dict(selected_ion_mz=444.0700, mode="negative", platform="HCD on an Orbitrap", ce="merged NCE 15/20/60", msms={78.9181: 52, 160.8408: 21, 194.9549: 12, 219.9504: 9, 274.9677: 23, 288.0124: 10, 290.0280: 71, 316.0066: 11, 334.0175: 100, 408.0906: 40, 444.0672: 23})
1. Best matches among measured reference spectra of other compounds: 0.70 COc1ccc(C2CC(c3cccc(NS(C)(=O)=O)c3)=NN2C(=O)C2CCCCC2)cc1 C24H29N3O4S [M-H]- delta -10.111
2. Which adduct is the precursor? [M+Cl]-
3. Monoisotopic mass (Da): 409.1001
4. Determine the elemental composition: C18H24BrN3O3
5. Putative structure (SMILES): C12CCC(C1)N(C(=O)OC(C)(C)C)C2C(=O)Nc1ccc(Br)cc1N
